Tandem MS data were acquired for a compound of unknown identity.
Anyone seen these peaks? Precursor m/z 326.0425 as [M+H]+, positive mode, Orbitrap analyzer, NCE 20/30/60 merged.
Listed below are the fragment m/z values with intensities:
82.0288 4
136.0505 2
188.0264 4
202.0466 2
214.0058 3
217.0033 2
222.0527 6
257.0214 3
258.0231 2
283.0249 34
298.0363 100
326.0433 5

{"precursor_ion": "C13H8ClF3N5+", "fragments": "222.0527 C12H7F3N+; 188.0264 C11H7ClN+", "formula": "C13H7ClF3N5", "groups": "benzene ring; pyridine; trifluoromethyl; aryl chloride", "smiles": "c1(-c2nn[nH]n2)cncc(-c2ccc(Cl)c(C(F)(F)F)c2)c1"}
